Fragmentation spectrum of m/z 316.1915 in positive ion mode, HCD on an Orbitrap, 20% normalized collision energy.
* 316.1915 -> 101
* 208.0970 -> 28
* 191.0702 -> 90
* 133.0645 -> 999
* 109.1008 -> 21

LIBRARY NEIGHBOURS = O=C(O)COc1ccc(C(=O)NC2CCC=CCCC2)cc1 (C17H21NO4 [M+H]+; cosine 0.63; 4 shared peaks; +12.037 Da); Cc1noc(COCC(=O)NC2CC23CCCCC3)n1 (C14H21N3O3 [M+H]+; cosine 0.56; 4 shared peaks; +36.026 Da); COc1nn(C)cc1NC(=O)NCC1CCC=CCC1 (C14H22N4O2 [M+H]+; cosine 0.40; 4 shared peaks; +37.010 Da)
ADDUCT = [M+H]+
FORMULA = C19H25NO3
SMILES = CCc1ccc(C(=O)OCC(=O)NCCC2=CCCCC2)cc1
